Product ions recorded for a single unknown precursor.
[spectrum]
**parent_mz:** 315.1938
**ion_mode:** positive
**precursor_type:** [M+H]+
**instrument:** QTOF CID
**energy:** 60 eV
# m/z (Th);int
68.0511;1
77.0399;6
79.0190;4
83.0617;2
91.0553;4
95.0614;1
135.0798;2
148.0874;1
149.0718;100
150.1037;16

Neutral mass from [M+H]+: 315.1938 - 1.0073 = 314.1865 Da.
Entry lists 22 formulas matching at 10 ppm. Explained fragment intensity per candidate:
C13H23FN6O2 -0.4 ppm, 100%
C14H27N4O2P -2.0 ppm, 100%
C16H22N6O +3.2 ppm, 100%
Fragment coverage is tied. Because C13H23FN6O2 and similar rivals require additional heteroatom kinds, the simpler C16H22N6O is chosen (+3.2 ppm; RDBE 9).
Assigned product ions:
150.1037 C8H12N3+, loss of C8H11N3O
149.0718 C8H9N2O+, loss of C8H14N4
79.0190 C5H3O+, loss of C11H20N6
The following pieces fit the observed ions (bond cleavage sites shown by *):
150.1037 *C1CCCn2nc(CC)nc21
149.0718 *C(=O)c1cc2n(n1)CCCC2
Pretty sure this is CCc1nc2n(n1)CCCC2NC(=O)c1cc2n(n1)CCCC2 - formula checks out as C16H22N6O.
